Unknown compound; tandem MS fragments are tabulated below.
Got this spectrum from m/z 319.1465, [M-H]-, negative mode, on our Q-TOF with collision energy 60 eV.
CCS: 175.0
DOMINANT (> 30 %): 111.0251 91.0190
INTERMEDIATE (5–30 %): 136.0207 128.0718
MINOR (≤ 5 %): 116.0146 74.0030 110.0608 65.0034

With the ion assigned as [M-H]-, the free molecule has mass 319.1465 + 1.0073 = 320.1538.
Of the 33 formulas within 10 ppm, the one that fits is C17H21FN2O3 (+0.5 ppm, RDBE 8).
Assigned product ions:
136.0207 C7H3FNO-, loss of C10H17NO2
111.0251 C6H4FO-, loss of C11H16N2O2
91.0190 C6H3O-, loss of C11H17FN2O2
Cleavage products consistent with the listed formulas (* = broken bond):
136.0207 *NC(=O)c1c(*)cccc1F
111.0251 *c1c(O)cccc1F
91.0190 *c1cccc(O)c1*
Conclusion: N-{1-[(cyclopropylmethyl)carbamoyl]cyclopentyl}-2-fluoro-6-hydroxybenzamide, C17H21FN2O3, O=C(NC1(C(=O)NCC2CC2)CCCC1)c1c(O)cccc1F.
